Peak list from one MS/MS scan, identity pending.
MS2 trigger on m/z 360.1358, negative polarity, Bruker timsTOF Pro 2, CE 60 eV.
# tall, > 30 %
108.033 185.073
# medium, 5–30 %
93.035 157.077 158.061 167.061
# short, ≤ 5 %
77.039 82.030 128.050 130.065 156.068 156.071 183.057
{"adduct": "[M-H]-", "neutral_mass": "361.1426", "precursor_ion": "C21H18N3O3-", "fragments": "185.073 C11H9N2O-; 158.061 C10H8NO-; 157.077 C10H9N2-; 108.033 C5H4N2O-; 93.035 C6H5O-", "formula": "C21H19N3O3", "rdbe": "14", "groups": "amide; benzene ring; pyridine", "smiles": "O=C(CCNC(=O)c1ccccc1)Nc1cccnc1Oc1ccccc1", "name": "N-(2-phenoxypyridin-3-yl)-3-(phenylformamido)propanamide"}
